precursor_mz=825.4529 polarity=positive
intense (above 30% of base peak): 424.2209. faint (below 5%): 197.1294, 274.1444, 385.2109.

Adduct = [2M+Na]+
Neutral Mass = 401.2315
Formula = C22H31N3O4
Smiles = CC1CCCC(C)N1C(=O)COc1ccc(C(=O)NC2(CC(N)=O)CCC2)cc1
Name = N-[1-(carbamoylmethyl)cyclobutyl]-4-[2-(2,6-dimethylpiperidin-1-yl)-2-oxoethoxy]benzamide
Instrument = Bruker timsTOF Pro 2
Collision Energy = 60 eV
Ccs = 282.0
